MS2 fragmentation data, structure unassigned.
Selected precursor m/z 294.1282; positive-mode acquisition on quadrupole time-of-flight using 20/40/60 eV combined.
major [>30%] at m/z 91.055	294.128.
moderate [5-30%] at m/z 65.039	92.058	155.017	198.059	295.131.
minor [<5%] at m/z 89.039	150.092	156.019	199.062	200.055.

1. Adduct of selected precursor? [M+H]+
2. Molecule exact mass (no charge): 293.1198
3. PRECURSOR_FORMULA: C14H20N3O2S+
4. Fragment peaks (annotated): 198.059 C9H12NO2S+; 155.017 C7H7O2S+; 91.055 C7H7+
5. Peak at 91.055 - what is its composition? C7H7+
6. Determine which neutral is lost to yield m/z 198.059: C5H8N2
7. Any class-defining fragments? 91.055 = benzyl/tropylium
8. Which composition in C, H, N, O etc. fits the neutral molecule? C14H19N3O2S
9. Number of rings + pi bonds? 7
10. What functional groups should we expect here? sulfonamide, benzene ring, pyrazole
11. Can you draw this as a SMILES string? Cc1cc(C)n(Cc2cccc(S(=O)(=O)N(C)C)c2)n1
